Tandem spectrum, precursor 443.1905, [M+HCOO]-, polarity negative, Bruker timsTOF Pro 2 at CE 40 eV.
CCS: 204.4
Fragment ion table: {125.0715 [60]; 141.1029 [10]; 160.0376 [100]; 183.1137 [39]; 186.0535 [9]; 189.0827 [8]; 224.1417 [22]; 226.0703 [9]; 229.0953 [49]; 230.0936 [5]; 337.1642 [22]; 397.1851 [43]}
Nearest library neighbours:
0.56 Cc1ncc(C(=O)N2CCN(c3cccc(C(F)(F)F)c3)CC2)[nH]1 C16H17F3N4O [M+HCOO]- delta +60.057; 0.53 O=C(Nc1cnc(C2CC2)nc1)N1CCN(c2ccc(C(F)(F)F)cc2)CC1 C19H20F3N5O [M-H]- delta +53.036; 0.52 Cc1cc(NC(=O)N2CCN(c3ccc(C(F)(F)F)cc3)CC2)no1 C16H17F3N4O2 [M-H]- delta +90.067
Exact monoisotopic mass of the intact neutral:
398.1930
Which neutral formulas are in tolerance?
C19H25F3N4O2 (-1.7 ppm), C14H28F6N4S (-4.0 ppm), C11H27ClN10O4 (+4.4 ppm), C9H26F4N10OS (-6.3 ppm); 88 CHNOPSFCl formulas within 10 ppm
Assigned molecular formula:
C19H25F3N4O2
Determine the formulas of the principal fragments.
397.1851 C19H24F3N4O2-, 337.1642 C17H20F3N4-, 229.0953 C11H12F3N2-, 186.0535 C9H7F3N-, 183.1137 C9H15N2O2-, 160.0376 C7H5F3N-, 141.1029 C7H13N2O-, 125.0715 C6H9N2O-
Resolved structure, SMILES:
CC(=O)N1CCC(NC(=O)NC2CCN(c3ccccc3C(F)(F)F)C2)CC1
